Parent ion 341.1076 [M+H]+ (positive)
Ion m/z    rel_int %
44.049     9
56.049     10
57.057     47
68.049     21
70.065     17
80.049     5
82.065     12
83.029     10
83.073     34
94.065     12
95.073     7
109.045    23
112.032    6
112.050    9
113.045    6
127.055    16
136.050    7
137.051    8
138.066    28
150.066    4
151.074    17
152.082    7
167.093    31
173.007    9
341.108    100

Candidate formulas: C11H22Cl2N6S (-0.1 ppm), C14H17FN4O3S (-0.6 ppm), C9H18ClFN8OS (+1.9 ppm), C15H21N2O3PS (-2.1 ppm), C11H15F3N4O5 (+2.6 ppm); 44 CHNOPSFCl formulas within 5 ppm
Formula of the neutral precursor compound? C14H17FN4O3S
Fragment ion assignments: 167.093 C7H11N4O+, 151.074 C7H9N3O+, 138.066 C6H8N3O+, 109.045 C7H6F+, 83.073 C5H9N+, 70.065 C4H8N+, 68.049 C4H6N+, 57.057 C3H7N+
What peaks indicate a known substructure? 109.045 = fluorobenzyl
What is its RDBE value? 8
Candidate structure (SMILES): Cc1cc(F)cc(S(=O)(=O)N2CCCC(c3n[nH]c(=O)[nH]3)C2)c1
Q: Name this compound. 5-[1-(3-fluoro-5-methylbenzenesulfonyl)piperidin-3-yl]-2,3-dihydro-1H-1,2,4-triazol-3-one
Instrument: Orbitrap ID-X, MSn scans merged into one pseudo-MS2
Energy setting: merged NCE 20/40/45/60
